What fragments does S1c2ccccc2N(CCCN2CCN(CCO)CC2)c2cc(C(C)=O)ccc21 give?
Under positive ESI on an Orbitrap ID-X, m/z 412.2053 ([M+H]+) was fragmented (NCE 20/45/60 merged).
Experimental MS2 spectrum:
143.1179	100	C7H15N2O+
171.1495	86	C9H19N2O+
70.0649	58	C4H8N+
100.0755	54	C5H10NO+
98.0837	36	C5H10N2+
412.2072	26	C23H30N3O2S+
254.0641	11	C15H12NOS+
222.0919	11	C15H12NO+
98.0962	7	C6H12N+
84.0806	6	C5H10N+
56.0494	6	C3H6N+
128.0943	5	C6H12N2O+
239.0775	5	C15H13NS+
113.1073	5	C6H13N2+
86.0963	4	C5H12N+
97.0760	3	C5H9N2+
141.1386	3	C8H17N2+
212.0538	3	C13H10NS+
240.0851	2	C15H14NS+
42.0338	2	C2H4N+
